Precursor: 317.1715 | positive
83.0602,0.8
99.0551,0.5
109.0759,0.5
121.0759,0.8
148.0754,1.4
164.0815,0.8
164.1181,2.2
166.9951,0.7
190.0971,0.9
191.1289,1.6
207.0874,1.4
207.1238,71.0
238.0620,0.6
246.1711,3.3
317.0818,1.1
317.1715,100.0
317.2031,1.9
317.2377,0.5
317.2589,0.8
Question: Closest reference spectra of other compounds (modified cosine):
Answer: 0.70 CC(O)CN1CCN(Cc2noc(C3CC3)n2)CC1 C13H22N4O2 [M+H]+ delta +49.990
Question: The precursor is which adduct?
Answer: [M+H]+
Question: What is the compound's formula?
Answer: C15H20N6O2
Question: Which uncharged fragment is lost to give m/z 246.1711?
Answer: C2HNO2
Question: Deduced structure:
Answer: c1(C(=O)NC2CN(C)CC2c2cncn2C)nc(C2CC2)no1
Question: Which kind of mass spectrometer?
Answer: Orbitrap ID-X
Question: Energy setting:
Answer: NCE 20
